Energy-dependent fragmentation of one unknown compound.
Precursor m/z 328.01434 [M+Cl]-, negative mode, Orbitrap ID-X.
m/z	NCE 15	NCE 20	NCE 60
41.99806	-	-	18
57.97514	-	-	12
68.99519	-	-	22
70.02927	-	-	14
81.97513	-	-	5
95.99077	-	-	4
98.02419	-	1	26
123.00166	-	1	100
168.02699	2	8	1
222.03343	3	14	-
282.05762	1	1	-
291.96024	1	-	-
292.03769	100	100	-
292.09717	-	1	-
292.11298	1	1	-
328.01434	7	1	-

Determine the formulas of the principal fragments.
292.03769 C10H9F3N3O2S-; 222.03343 C9H8N3O2S-; 98.02419 C4H4NO2-; 70.02927 C3H4NO-; 68.99519 CF3-; 41.99806 CNO-
Top-ranked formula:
C10H10F3N3O2S
Enter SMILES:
CC(O)(CNC(=O)c1csc2cncn12)C(F)(F)F
Compound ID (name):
N-(3,3,3-trifluoro-2-hydroxy-2-methylpropyl)imidazo[4,3-b][1,3]thiazole-3-carboxamide
